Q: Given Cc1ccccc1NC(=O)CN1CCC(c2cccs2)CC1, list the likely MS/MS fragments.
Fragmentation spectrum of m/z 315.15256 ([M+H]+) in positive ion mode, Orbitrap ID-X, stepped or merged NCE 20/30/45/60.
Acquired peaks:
Intense: [44.04928 180.08408 315.15264]
Moderate: [70.06476 109.01024 120.08034 148.07531]
Faint: [42.03365 137.04171 138.09092]
